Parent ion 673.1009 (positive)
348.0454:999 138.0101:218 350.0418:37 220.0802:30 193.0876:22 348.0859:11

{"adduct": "[2M+Na]+", "formula": "C13H15N3O3S2", "fragments": "138.0101 C3H5N3NaS+", "rdbe": "8", "smiles": "CC1(C)Cc2cccc(S(=O)(=O)Nc3nnc(C)s3)c2O1", "instrument": "Bruker timsTOF Pro 2", "collision_energy": "60 eV", "ccs": "241.7"}
